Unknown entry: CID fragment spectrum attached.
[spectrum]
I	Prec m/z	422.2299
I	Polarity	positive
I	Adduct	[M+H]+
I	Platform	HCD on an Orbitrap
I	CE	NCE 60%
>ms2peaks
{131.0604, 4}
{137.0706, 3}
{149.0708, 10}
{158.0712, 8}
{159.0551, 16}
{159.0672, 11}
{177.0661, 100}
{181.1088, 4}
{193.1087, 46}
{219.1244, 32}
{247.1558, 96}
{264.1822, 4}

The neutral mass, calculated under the [M+H]+ assumption, is 422.2299 - 1.0073 = 421.2226 Da.
Searched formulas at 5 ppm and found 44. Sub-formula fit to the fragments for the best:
C22H27N7O2 0.0 ppm, 100%
C19H28FN7O3 -2.7 ppm, 100%
C20H32N5O3P -3.9 ppm, 100%
Parsimony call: C22H27N7O2 (0.0 ppm, RDBE 13) beats C19H28FN7O3, which covers the fragments equally but needs more heteroatom kinds.
Working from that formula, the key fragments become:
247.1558 C13H19N4O+, loss of C9H9N3O
219.1244 C11H15N4O+, loss of C11H13N3O
193.1087 C9H13N4O+, loss of C13H15N3O
159.0672 C8H7N4+, loss of C14H21N3O2
159.0551 C9H7N2O+, loss of C13H21N5O
Substructures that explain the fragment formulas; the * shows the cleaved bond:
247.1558 *C1CCCN(c2cc(N3CCOCC3)ncn2)C1
159.0551 *C(=O)c1cccc2[nH]c(C)nc12
Annotation: c1ccc2[nH]c(C)nc2c1C(=O)NC1CCCN(c2cc(N3CCOCC3)ncn2)C1, C22H27N7O2
